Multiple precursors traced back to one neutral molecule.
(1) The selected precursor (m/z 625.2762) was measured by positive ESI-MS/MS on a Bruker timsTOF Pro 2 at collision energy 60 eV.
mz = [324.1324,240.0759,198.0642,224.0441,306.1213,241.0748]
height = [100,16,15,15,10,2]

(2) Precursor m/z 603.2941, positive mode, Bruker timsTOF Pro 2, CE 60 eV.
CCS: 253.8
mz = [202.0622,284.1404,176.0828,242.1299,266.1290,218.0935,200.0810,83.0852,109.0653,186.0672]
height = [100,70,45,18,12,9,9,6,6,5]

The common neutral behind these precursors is 301.1435 from 625.2762 as [2M+Na]+, 301.1434 from 603.2941 as [2M+H]+.
Best-fit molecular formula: C16H19N3O3. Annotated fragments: from the [2M+H]+ precursor, 284.1404 C16H18N3O2+, 266.1290 C16H16N3O+, 242.1299 C14H16N3O+, 202.0622 C10H8N3O2+, 176.0828 C9H10N3O+. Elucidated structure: N(C(=O)CC1(O)CCCC1)c1cccc(-n2cc[nH]c2=O)c1.
